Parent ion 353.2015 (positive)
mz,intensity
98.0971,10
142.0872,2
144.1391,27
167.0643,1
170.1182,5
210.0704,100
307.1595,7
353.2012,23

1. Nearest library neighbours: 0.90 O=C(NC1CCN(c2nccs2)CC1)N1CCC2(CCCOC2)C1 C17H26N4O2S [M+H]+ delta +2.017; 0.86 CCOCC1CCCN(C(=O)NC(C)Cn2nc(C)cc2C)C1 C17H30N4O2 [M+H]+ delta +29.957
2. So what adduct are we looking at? [M+H]+
3. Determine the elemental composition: C17H28N4O2S
4. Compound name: 4-ethoxy-4-methyl-N-[1-(1,3-thiazol-2-yl)piperidin-4-yl]piperidine-1-carboxamide
5. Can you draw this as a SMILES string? C1(C)(OCC)CCN(C(=O)NC2CCN(c3nccs3)CC2)CC1
6. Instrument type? Bruker timsTOF Pro 2
7. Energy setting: 20 eV
8. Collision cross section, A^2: 188.5
